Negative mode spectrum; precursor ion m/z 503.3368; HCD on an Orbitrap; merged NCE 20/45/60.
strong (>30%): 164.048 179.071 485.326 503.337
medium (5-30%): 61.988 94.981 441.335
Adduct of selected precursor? [M-H]-
What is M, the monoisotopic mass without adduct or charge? 504.3451
Formulas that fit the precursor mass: C23H45FN6O5 (+1.1 ppm), C30H48O6 (-2.0 ppm), C26H49F5OS (+3.3 ppm); 35 CHNOPSFCl formulas within 5 ppm
Elemental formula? C30H48O6
What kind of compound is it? Triterpenoids
Structure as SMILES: CC1CCC2(C(=O)O)CCC3(C)C(=CCC4C5(C)CC(O)C(O)C(C)(CO)C5CCC43C)C2C1(C)O
Name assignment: Myrianthic acid
Occurrence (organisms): Rubus coreanus, Rosa laevigata, Myrianthus arboreus, among others
